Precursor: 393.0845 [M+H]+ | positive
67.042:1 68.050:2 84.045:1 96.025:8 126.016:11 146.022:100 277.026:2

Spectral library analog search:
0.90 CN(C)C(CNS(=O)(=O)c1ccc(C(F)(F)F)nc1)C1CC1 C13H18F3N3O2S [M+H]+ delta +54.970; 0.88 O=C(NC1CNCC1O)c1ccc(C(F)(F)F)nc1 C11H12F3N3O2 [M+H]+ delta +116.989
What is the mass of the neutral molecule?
392.0766
Possible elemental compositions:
C14H15F3N4O4S (+1.6 ppm), C19H20O5S2 (+5.1 ppm), C24H12N2O4 (-6.3 ppm), C14H16ClF3N6S (-6.5 ppm); 203 CHNOPSFCl formulas within 10 ppm
Give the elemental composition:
C14H15F3N4O4S
Double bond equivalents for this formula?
8
Putative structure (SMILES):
O(C)C1CC(c2nc(C)no2)N(S(=O)(=O)c2ccc(C(F)(F)F)nc2)C1
Instrument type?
Bruker timsTOF Pro 2
Energy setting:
60 eV
Collision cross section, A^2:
180.5
